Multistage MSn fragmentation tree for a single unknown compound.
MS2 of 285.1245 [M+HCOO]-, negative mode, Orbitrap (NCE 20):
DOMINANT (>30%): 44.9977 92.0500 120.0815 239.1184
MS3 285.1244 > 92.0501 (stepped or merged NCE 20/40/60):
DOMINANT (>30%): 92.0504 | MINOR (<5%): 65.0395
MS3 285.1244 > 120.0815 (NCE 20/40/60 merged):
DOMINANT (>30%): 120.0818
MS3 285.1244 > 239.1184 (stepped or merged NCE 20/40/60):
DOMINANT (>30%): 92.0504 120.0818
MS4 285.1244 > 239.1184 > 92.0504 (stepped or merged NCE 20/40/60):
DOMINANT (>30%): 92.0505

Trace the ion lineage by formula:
C16H17N2O3- -(C10H11NO3)-> C6H6N-
C16H17N2O3- -(C8H7NO3)-> C8H10N-
C16H17N2O3- -(CH2O2)-> C15H15N2O- -(C9H9NO)-> C6H6N-
Best-fit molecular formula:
C15H16N2O
Can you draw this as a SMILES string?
CCc1ccc(NC(=O)Nc2ccccc2)cc1
What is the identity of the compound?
INH14
